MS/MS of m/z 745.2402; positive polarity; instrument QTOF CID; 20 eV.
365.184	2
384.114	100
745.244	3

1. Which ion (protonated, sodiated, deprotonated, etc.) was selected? [2M+Na]+
2. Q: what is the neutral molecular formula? C18H17F2N3O3
